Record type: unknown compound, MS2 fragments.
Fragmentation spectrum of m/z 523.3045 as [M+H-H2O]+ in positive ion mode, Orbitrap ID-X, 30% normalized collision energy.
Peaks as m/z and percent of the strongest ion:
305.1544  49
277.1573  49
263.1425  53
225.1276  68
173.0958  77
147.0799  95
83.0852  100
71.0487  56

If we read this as [M+H-H2O]+, the neutral should be 523.3045 + 17.0033 = 540.3078 Da.
5 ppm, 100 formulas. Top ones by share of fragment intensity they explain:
C33H45FO3S +0.8 ppm, 100%
C26H37FN10O2 -1.3 ppm, 91%
C32H44O7 -1.7 ppm, 100%
Candidate C32H44O7 preferred (-1.7 ppm, RDBE 11); candidates such as C33H45FO3S achieve the same coverage only with more heteroatom kinds.
Fragment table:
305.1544 C21H21O2+, loss of C11H22O4
277.1573 C20H21O+, loss of C12H22O5
263.1425 C19H19O+, loss of C13H24O5
225.1276 C16H17O+, loss of C16H26O5
173.0958 C12H13O+, loss of C20H30O5
147.0799 C10H11O+, loss of C22H32O5
83.0852 C6H11+, loss of C26H32O6
71.0487 C4H7O+, loss of C28H36O5
Rough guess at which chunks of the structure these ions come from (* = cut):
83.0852 *C1CCCCC1
71.0487 *C(=O)C(C)C
The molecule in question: Ciclesonide (C32H44O7), SMILES CC(C)C(=O)OCC(=O)C12OC(C3CCCCC3)OC1CC1C3CCC4=CC(=O)C=CC4(C)C3C(O)CC12C.
What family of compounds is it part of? Steroids and steroid derivatives / Pregnane steroids
